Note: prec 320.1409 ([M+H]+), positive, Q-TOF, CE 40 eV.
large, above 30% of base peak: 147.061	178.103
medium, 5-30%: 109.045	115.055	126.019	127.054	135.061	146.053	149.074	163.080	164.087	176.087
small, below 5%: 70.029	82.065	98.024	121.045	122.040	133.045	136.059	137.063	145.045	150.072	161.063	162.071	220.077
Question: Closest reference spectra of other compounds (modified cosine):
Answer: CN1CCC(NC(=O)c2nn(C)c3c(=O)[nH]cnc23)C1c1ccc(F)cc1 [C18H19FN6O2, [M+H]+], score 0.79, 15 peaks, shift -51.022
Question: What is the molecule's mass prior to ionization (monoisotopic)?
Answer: 319.1332
Question: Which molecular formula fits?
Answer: C16H18FN3O3
Question: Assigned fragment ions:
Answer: 178.103 C11H13FN+; 147.061 C10H8F+; 135.061 C9H8F+; 126.019 C5H4NO3+; 109.045 C7H6F+
Question: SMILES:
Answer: COc1cc(C(=O)NC2CCN(C)C2c2ccc(F)cc2)on1
